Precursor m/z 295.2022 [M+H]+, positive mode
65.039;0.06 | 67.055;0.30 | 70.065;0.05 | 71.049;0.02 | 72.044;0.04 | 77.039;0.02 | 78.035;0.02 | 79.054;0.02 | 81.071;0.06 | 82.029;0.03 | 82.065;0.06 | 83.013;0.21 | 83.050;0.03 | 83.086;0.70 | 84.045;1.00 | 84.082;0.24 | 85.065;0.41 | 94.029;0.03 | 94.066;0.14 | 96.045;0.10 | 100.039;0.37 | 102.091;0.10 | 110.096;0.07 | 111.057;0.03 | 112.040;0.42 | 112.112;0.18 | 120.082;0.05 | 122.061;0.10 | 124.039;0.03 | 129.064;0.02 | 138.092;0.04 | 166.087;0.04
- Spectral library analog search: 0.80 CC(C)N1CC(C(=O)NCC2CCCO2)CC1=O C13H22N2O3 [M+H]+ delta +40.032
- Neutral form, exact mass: 294.1943
- Formula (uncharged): C16H26N2O3
- Which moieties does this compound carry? amide; lactam
- What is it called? 1-cyclohexyl-5-oxo-N-[(oxolan-2-yl)methyl]pyrrolidine-3-carboxamide
- Any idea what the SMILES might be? O=C(NCC1CCCO1)C1CC(=O)N(C2CCCCC2)C1
- Instrument: Bruker timsTOF Pro 2
- CE: 60 eV
- CCS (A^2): 177.6
